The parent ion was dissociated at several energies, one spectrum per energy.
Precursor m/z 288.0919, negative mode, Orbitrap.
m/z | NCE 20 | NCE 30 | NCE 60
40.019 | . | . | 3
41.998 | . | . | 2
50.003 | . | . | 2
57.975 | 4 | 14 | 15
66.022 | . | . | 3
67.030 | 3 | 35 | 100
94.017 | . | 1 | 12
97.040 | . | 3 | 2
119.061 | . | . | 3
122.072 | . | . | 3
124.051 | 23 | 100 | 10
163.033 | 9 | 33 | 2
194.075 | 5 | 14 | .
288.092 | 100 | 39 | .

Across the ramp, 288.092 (C13H14N5OS-) is the base peak at the low end and 67.030 (C3H3N2-) at the high end.
- What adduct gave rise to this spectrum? [M-H]-
- Base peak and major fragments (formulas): 194.075 C9H12N3S-, 163.033 C8H7N2S-, 124.051 C5H6N3O-, 67.030 C3H3N2-
- what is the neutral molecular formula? C13H15N5OS
- Suggested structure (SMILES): Cc1cn2c(CN(C)C(=O)c3cn[nH]c3)c(C)nc2s1
